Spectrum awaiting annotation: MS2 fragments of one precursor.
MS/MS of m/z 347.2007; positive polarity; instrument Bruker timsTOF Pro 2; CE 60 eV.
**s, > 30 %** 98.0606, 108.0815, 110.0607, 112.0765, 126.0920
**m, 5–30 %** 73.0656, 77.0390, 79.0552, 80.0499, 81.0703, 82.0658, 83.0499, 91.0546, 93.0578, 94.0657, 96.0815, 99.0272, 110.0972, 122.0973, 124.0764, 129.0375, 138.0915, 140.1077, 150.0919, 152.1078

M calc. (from [M+H]+): 347.2007 - 1.0073 = 346.1934 Da
Considering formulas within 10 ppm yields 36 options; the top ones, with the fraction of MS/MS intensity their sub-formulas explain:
C14H24F2N6O2 +1.6 ppm, 97%
C16H30N2O4S +2.3 ppm, 100%
C14H27FN6OS -4.9 ppm, 100%
C13H26N6O5 -8.8 ppm, 97%
Fragment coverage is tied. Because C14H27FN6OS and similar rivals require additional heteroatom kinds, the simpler C16H30N2O4S is chosen (+2.3 ppm; RDBE 3).
Sub-formulas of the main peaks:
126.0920 C7H12NO+, loss of C9H19NO3S
112.0765 C6H10NO+, loss of C10H21NO3S
110.0607 C6H8NO+, loss of C10H23NO3S
108.0815 C7H10N+, loss of C9H21NO4S
98.0606 C5H8NO+, loss of C11H23NO3S
83.0499 C5H7O+, loss of C11H24N2O3S
73.0656 C4H9O+, loss of C12H22N2O3S
Spectrum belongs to 9-(ethylimino)-4-(3-methoxy-3-methylbutanoyl)-1-oxa-9lambda6-thia-4-azaspiro[5.5]undecan-9-one (C16H30N2O4S); structure given as CCN=S1(=O)CCC2(CC1)CN(C(=O)CC(C)(C)OC)CCO2.
